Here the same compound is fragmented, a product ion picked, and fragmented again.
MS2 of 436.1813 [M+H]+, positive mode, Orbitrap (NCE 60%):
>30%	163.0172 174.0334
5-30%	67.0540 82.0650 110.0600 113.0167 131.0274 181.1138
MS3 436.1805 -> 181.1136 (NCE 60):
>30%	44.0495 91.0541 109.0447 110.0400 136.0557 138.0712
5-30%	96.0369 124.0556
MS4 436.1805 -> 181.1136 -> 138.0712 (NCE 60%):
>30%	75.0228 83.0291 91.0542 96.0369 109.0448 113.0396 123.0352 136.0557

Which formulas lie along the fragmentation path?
C20H27FN5O3S+ -(C10H13N3O3S)-> C10H14FN2+ -(C2H5N)-> C8H9FN+
{"formula": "C20H26FN5O3S", "name": "1-(4-FLUOROPHENYL)-4-{1-[(1-METHYL-1H-IMIDAZOL-4-YL)SULFONYL]PIPERIDINE-4-CARBONYL}PIPERAZINE", "smiles": "Cn1cnc(S(=O)(=O)N2CCC(C(=O)N3CCN(c4ccc(F)cc4)CC3)CC2)c1"}
